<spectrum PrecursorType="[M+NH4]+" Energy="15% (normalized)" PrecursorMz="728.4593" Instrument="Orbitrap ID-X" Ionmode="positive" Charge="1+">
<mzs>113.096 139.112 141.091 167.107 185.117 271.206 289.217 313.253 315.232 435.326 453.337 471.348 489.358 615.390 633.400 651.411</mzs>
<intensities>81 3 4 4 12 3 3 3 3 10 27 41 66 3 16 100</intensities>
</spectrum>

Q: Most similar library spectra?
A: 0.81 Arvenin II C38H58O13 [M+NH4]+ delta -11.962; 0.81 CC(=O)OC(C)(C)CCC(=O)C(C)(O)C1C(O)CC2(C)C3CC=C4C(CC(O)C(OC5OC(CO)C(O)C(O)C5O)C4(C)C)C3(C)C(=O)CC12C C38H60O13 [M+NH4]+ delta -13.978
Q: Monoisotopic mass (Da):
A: 710.4241
Q: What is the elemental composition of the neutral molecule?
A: C38H62O12
Q: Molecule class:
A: Lipids and lipid-like molecules > Steroids and steroid derivatives > Steroidal glycosides
Q: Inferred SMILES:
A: CC(=O)OC1CC2(C)C3CC=C4C(CC(OC5OC(CO)C(O)C(O)C5O)C(O)C4(C)C)C3(C)CCC2(C)C1C(C)(O)C(=O)CCC(C)(C)O
